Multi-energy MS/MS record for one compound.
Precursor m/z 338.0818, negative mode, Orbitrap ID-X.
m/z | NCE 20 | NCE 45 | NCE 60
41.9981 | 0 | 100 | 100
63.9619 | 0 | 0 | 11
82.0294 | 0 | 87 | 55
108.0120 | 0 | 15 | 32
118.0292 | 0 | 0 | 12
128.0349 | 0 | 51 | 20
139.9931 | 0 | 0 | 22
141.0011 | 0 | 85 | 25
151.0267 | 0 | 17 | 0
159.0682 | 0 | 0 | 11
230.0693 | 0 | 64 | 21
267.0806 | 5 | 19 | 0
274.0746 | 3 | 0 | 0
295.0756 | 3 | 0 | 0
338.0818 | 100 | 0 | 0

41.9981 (CNO-) becomes the base peak at high energy, while 338.0818 (C14H16N3O5S-) holds that role at low energy.
{"adduct": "[M-H]-", "fragments": "267.0806 C12H15N2O3S-, 230.0693 C12H10N2O3-, 159.0682 C10H9NO-, 141.0011 C6H5O2S-, 118.0292 C7H4NO-, 108.0120 C2H6NO2S-, 82.0294 C4H4NO-, 63.9619 O2S-", "formula": "C14H17N3O5S", "smiles": "CN(C)S(=O)(=O)c1ccc(C(=O)NC2CCC(=O)NC2=O)cc1"}
